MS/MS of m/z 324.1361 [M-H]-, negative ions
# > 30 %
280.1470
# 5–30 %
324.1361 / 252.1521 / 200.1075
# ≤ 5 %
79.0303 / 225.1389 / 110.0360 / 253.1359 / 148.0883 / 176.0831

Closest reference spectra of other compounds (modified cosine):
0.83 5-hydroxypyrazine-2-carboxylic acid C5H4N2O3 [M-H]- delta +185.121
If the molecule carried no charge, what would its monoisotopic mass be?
325.1426
Formulas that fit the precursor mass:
C13H22F3N3OS (-0.6 ppm), C18H19N3O3 (+2.3 ppm), C15H26ClF2NS (-2.7 ppm), C13H17F2N7O (-8.9 ppm); 38 CHNOPSFCl formulas within 10 ppm
Predicted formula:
C18H19N3O3
Fragment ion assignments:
280.1470 C17H18N3O-, 252.1521 C16H18N3-, 200.1075 C13H14NO-, 79.0303 C4H3N2-
Structure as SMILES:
c1(CCC2CCCN2C(=O)c2cnc(C(=O)O)cn2)ccccc1
Which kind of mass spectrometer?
Bruker timsTOF Pro 2
Which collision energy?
20 eV
CCS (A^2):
183.5
